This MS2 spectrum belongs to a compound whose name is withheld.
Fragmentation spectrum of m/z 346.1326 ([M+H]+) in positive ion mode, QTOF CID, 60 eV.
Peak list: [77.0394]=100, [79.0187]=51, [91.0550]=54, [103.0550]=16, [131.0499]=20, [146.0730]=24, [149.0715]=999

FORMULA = C18H20ClN3O2
NAME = 7-chloro-6-methoxy-2-{4H,5H,6H,7H-pyrazolo[1,5-a]pyridine-2-carbonyl}-1,2,3,4-tetrahydroisoquinoline
SMILES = COc1cc2c(cc1Cl)CN(C(=O)c1cc3n(n1)CCCC3)CC2
